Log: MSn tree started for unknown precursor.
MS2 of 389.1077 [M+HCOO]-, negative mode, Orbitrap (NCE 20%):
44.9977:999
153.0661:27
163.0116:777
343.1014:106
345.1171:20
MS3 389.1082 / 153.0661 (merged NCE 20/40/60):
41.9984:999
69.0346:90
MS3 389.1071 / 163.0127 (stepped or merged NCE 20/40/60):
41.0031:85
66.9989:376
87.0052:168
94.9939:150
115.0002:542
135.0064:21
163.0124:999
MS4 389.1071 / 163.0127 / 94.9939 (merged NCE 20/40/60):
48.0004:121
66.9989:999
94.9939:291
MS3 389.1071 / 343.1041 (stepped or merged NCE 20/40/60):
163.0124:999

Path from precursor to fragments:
C15H16F3N4O5-, minus C8H7F3N2O3 gives C7H9N2O2-
C15H16F3N4O5-, minus C10H14N2O4 gives C5H2F3N2O-
C15H16F3N4O5-, minus CH2O2 gives C14H14F3N4O3-
Formula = C14H15F3N4O3
Smiles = Cc1noc(C)c1CC(=O)NCCn1nc(C(F)(F)F)ccc1=O
